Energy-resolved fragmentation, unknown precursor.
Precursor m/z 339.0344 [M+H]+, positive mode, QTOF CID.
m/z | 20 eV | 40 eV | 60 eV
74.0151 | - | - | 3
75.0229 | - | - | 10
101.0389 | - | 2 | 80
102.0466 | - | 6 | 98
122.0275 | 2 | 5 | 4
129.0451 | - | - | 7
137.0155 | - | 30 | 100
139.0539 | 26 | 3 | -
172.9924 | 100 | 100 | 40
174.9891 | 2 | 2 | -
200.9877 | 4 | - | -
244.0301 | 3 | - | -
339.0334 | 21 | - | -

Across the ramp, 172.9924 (C8H7Cl2+) is the base peak at the low end and 137.0155 (C8H6Cl+) at the high end.
Product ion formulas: 172.9924 C8H7Cl2+, 137.0155 C8H6Cl+, 102.0466 C8H6+, 101.0389 C8H5+
Based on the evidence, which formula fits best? C12H16Cl2N2O3S
Name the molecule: 2-(2,6-dichlorophenyl)-N-(2-methanesulfonamidoethyl)propanamide
Assigned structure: C(CNS(C)(=O)=O)NC(=O)C(C)c1c(Cl)cccc1Cl
